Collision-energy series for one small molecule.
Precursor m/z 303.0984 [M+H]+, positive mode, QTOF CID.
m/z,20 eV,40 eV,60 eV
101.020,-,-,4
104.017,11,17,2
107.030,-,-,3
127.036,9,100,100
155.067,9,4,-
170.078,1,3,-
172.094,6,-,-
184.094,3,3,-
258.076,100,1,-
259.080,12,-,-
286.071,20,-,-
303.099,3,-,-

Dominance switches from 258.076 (C12H14F2NOS+) to 127.036 (C7H5F2+) across the collision energy range.
Annotated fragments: 286.071 C13H14F2NO2S+, 258.076 C12H14F2NOS+, 127.036 C7H5F2+, 104.017 C3H6NOS+
What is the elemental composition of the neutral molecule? C13H16F2N2O2S
Which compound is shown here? 2-[(carbamoylmethyl)sulfanyl]-N-[1-(2,6-difluorophenyl)propan-2-yl]acetamide
Putative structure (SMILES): CC(Cc1c(F)cccc1F)NC(=O)CSCC(N)=O
